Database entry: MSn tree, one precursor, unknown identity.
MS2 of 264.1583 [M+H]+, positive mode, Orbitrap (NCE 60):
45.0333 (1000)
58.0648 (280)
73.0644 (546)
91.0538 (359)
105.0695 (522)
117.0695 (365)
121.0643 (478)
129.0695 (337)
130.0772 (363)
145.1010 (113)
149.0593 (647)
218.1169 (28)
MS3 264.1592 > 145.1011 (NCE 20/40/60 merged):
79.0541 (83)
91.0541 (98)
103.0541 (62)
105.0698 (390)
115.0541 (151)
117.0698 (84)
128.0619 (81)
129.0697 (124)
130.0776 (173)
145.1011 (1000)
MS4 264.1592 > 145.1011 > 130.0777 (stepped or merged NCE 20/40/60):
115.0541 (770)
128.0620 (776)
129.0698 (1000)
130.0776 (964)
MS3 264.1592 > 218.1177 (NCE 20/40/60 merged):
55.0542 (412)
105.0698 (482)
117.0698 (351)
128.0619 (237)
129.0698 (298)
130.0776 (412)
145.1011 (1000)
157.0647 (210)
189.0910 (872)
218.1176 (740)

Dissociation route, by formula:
C15H22NO3+ -(C4H9NO3)-> C11H13+ -(CH3)-> C10H10+
C15H22NO3+ -(C2H6O)-> C13H16NO2+
FORMULA	C15H21NO3
SMILES	O=C(OC)c1ccc(C2CC(OCC)CCN2)cc1
